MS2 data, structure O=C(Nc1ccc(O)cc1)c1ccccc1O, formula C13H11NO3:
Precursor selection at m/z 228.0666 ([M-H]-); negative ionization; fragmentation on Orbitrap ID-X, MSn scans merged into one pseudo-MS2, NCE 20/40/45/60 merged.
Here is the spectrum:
65.0394  5 "C5H5-", 78.0346  3 "C5H4N-", 93.0343  74 "C6H5O-", 106.0295  3 "C6H4NO-"
107.0373  15 "C6H5NO-", 108.0452  18 "C6H6NO-", 118.0296  6 "C7H4NO-", 134.0245  12 "C7H4NO2-"
210.0554  12 "C13H8NO2-", 228.0659  100 "C13H10NO3-"
